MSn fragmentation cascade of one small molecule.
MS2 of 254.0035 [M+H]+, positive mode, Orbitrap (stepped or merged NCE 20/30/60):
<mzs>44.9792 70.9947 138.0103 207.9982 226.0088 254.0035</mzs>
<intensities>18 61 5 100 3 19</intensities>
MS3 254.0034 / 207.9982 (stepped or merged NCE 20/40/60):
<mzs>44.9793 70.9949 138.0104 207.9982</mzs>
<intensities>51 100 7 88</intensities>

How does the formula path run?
C11H9ClNO2S+, minus CH2O2 gives C10H7ClNS+
Question: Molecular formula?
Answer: C11H8ClNO2S
Question: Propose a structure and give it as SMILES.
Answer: O=C(O)Cc1csc(-c2cccc(Cl)c2)n1
